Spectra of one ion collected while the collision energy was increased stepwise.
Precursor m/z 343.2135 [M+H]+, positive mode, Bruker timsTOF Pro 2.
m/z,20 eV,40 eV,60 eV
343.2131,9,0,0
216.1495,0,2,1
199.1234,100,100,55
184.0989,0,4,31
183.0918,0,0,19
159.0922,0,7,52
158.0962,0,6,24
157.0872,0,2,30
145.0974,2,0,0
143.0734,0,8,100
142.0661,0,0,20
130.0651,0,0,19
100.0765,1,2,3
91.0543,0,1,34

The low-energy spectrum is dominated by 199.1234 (C13H15N2+), the high-energy spectrum by 143.0734 (C10H9N+).
{"formula": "C19H26N4O2", "smiles": "COC1CNC(C(=O)NC(C)c2ccc(-n3nc(C)cc3C)cc2)C1"}
